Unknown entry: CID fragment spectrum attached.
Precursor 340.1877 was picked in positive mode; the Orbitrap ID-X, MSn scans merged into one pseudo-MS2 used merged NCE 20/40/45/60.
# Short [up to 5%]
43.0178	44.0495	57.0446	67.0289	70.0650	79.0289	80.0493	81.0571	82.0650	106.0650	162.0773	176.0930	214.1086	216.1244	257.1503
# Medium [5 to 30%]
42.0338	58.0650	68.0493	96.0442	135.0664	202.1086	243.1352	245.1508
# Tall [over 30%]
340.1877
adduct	[M+H]+
precursor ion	C17H22N7O+
fragments	245.1508 C12H17N6+, 202.1086 C10H12N5+, 96.0442 C5H6NO+
formula	C17H21N7O
smiles	Cc1cc(CN2CC3CN(c4ccc5nnc(C)n5n4)CC3C2)on1
